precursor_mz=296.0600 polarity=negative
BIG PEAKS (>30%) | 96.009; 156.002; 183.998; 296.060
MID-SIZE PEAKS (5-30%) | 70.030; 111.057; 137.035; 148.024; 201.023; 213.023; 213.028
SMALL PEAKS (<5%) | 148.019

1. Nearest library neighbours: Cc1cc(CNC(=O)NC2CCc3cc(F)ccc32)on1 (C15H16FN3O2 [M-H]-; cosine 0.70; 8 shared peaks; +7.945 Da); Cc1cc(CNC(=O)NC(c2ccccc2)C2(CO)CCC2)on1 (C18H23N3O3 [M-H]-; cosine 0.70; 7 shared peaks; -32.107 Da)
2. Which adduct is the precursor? [M-H]-
3. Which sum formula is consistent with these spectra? C13H13ClFN3O2
4. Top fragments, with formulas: 183.998 C8H4ClFNO-; 156.002 C7H4ClFN-; 70.030 C3H4NO-
5. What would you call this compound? 1-[(3-chloro-4-fluorophenyl)methyl]-3-[(3-methyl-1,2-oxazol-5-yl)methyl]urea
6. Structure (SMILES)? Cc1cc(CNC(=O)NCc2ccc(F)c(Cl)c2)on1
7. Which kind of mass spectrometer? Bruker timsTOF Pro 2
8. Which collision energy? 20 eV
9. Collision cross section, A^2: 168.3
